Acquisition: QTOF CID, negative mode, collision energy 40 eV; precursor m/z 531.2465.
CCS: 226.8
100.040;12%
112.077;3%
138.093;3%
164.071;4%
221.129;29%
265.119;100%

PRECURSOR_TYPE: [2M-H]-. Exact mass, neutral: 266.1267. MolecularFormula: C13H18N2O4. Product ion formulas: 265.119 C13H17N2O4-; 221.129 C12H17N2O2-; 100.040 C4H6NO2-. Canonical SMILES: Cc1noc(C)c1CC(C)C(=O)NC1(C(=O)O)CC1.
